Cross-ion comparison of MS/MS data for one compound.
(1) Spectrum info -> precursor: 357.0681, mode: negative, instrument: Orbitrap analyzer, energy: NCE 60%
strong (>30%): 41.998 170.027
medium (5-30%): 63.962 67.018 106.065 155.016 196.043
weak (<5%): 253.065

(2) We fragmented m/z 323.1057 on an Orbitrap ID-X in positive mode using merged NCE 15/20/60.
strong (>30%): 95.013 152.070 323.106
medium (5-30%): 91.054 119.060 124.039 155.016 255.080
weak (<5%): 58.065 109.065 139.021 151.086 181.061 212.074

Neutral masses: 322.0987 from 357.0681 as [M+Cl]-, 322.0984 from 323.1057 as [M+H]+.
What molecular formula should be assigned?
C15H18N2O4S
Fragmentation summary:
from the [M+H]+ precursor, 255.080 C11H15N2O3S+; 152.070 C8H10NO2+; 124.039 C6H6NO2+; 95.013 C5H3O2+; 91.054 C7H7+
Structure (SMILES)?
Cc1ccc(S(=O)(=O)NCCCNC(=O)c2ccco2)cc1
